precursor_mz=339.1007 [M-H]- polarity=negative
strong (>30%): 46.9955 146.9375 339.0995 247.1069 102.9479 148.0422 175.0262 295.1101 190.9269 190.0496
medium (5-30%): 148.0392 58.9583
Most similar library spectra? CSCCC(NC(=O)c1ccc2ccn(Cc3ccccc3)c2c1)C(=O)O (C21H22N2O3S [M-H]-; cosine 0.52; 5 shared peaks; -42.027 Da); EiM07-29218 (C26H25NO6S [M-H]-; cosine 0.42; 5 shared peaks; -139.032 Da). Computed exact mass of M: 340.1093. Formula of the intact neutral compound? C15H20N2O5S. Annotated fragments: 295.1101 C14H19N2O3S-; 247.1069 C13H15N2O3-; 190.0496 C10H8NO3-; 175.0262 C9H5NO3-; 148.0392 C8H6NO2-; 46.9955 CH3S-. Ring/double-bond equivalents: 7. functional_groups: carboxylic acid, amide, methoxy, thioether, benzene ring. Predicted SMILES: COc1ccc(C(=O)NCC(=O)NC(CCSC)C(=O)O)cc1. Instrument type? Orbitrap ID-X. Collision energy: NCE 20/30/60 merged.
